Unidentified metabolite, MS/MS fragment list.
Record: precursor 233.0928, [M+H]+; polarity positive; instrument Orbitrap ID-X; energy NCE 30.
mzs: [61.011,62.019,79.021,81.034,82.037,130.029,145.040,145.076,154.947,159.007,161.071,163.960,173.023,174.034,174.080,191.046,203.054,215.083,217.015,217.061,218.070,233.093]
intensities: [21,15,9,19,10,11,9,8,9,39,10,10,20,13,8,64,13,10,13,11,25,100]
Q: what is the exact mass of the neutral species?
232.0848
Precursor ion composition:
C12H13N2O3+
Fragment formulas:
218.070 C11H10N2O3+, 217.061 C11H9N2O3+, 215.083 C12H11N2O2+, 191.046 C9H7N2O3+, 174.080 C10H10N2O+, 161.071 C9H9N2O+, 145.040 C8H5N2O+, 130.029 C8H4NO+
Q: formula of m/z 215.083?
C12H11N2O2+
Loss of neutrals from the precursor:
CH3 (a methyl radical) to 218.070; H2O (water) to 215.083; C3H6 (propene) to 191.046; C4H8O2 (C4H8O2) to 145.040
Molecular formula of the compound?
C12H12N2O3
In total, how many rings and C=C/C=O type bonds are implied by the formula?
8
Please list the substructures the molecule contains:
carboxylic acid, benzene ring
What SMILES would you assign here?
CC(C)n1nc(C(=O)O)c2ccccc2c1=O
